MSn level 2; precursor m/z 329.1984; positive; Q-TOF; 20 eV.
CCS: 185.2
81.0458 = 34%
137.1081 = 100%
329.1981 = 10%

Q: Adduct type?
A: [M+H]+
Q: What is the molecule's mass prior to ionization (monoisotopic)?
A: 328.1899
Q: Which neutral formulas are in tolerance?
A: C13H27F3N4S (+0.8 ppm), C18H24N4O2 (+3.6 ppm), C18H32OS2 (+5.1 ppm); 27 CHNOPSFCl formulas within 10 ppm
Q: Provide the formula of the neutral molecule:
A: C18H24N4O2
Q: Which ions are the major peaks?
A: 137.1081 C8H13N2+, 81.0458 C4H5N2+
Q: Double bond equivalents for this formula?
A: 9
Q: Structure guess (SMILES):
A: COCCc1ccc2oc(NCc3cnn(C(C)(C)C)c3)nc2c1
